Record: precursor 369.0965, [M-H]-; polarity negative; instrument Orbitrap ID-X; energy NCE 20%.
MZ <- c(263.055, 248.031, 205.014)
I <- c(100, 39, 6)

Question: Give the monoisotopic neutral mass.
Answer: 370.1053
Question: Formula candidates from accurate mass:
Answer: C21H19FO3S (-0.3 ppm), C16H26Cl2FO2P (+1.7 ppm), C16H19F5O2S (+3.2 ppm), C20H18O7 (-4.0 ppm); 64 CHNOPSFCl formulas within 5 ppm
Question: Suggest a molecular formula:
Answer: C20H18O7
Question: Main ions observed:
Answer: 263.055 C13H11O6-; 248.031 C12H8O6-; 205.014 C10H5O5-
Question: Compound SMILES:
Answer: C(c1ccc(O)cc1)C1(C(=O)OC)OC(=O)C(OC)=C1c1ccc(O)cc1
Question: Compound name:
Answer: 2-O-methylbutyrolactone II
